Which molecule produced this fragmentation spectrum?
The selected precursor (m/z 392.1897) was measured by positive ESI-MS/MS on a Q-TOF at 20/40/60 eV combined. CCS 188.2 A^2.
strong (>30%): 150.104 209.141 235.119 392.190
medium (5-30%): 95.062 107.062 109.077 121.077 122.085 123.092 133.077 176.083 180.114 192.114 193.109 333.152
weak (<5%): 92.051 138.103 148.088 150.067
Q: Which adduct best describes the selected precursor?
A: [M+H]+
Q: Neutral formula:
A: C19H23F2N5O2
Q: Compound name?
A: (3S,4R)-N-[2-(2,5-difluorophenyl)ethyl]-3-acetamido-4-(1-methyl-1H-pyrazol-5-yl)pyrrolidine-1-carboxamide
Q: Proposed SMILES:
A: CC(=O)NC1CN(C(=O)NCCc2cc(F)ccc2F)CC1c1ccnn1C
